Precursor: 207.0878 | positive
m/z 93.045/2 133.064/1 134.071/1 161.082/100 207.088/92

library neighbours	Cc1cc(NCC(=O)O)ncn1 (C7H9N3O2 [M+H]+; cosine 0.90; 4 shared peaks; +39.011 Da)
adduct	[M+H]+
formula	C9H10N4O2
precursor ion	C9H11N4O2+
smiles	Cn1cc(-c2ccn(CC(=O)O)n2)cn1
instrument	Orbitrap ID-X
collision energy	NCE 20%
